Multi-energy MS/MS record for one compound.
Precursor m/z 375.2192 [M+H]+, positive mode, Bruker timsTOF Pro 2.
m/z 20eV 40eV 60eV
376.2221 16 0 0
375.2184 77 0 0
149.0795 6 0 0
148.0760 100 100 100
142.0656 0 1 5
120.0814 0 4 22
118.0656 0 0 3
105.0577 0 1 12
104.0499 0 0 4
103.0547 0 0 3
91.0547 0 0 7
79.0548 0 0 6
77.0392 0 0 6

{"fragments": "148.0760 C9H10NO+, 120.0814 C8H10N+, 105.0577 C7H7N+", "formula": "C23H26N4O", "smiles": "CN(C)c1ccc(C(=O)N2CCN(Cc3cccc4cccnc34)CC2)cc1", "name": "N,N-dimethyl-4-{4-[(quinolin-8-yl)methyl]piperazine-1-carbonyl}aniline"}
